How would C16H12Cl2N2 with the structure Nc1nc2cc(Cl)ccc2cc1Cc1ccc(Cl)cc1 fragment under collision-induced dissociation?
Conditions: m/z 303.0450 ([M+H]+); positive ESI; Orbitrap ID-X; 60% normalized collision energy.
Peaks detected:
mass/charge,I (%),Ion
251.0490,100,C16H10ClN+
216.0805,88,C16H10N+
191.0366,73,C10H8ClN2+
164.0258,24,C9H7ClN+
156.0678,17,C10H8N2+
180.0205,17,
162.0101,15,C9H5ClN+
125.0150,15,C7H6Cl+
140.0260,12,
